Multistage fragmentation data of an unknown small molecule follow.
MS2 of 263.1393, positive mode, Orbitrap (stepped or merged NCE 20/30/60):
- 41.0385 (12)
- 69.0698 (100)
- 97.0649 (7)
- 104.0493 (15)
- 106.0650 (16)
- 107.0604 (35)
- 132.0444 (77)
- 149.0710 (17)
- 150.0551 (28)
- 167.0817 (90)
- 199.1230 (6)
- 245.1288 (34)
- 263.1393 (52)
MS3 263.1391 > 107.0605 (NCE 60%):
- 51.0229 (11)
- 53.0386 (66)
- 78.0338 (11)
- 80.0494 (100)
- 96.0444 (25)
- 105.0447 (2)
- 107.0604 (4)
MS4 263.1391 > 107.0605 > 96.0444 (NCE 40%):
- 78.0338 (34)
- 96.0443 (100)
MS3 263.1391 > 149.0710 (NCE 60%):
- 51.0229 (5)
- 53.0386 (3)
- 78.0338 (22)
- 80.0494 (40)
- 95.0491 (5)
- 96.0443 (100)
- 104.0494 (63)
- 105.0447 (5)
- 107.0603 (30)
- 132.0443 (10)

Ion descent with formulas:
C14H19N2O3+ -(C8H12O3)-> C6H7N2+
C14H19N2O3+ -(C6H10O2)-> C8H9N2O+
- What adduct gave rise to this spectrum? [M+H]+
- Formula: C14H18N2O3
- Predicted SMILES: O=C(O)CC(NC(=O)C1CCCC1)c1ccccn1
